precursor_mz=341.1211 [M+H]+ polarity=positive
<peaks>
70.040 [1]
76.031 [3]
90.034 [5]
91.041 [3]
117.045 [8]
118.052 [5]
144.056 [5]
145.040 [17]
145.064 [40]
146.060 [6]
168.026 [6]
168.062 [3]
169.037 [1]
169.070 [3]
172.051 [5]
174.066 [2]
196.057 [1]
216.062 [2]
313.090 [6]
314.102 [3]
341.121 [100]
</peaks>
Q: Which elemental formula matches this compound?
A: C18H14F2N4O
Q: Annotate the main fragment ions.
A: 313.090 C16H11F2N4O+, 168.026 C8H4F2NO+, 146.060 C9H8NO+, 145.064 C10H9O+, 144.056 C8H6N3+
Q: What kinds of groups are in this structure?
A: amide, benzene ring, aryl fluoride
Q: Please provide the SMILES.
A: O=C(c1cccc(-n2cncn2)c1)N1CCCc2cc(F)c(F)cc21
Q: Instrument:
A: Bruker timsTOF Pro 2
Q: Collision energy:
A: 20/40/60 eV combined
Q: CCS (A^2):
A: 183.2
